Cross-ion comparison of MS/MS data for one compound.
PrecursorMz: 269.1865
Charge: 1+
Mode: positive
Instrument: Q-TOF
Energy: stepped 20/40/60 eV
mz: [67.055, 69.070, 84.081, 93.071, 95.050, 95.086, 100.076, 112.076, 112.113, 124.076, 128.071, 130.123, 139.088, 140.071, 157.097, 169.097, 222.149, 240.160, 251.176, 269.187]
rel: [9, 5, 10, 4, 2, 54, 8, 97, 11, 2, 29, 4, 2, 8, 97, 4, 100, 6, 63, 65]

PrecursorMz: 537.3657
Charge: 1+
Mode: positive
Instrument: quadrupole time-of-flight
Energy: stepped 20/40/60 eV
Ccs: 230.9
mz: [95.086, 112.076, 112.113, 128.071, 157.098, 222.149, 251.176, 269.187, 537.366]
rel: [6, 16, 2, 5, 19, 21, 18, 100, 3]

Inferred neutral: 268.1792 from 269.1865 as [M+H]+, 268.1792 from 537.3657 as [2M+H]+
formula: C14H24N2O3
fragments: from the [2M+H]+ precursor, 269.187 C14H25N2O3+; 251.176 C14H23N2O2+; 222.149 C13H20NO2+; 157.098 C7H13N2O2+; 112.076 C6H10NO+
smiles: CC1(C(=O)NCC2(CO)CCCC2)CCC(=O)NC1
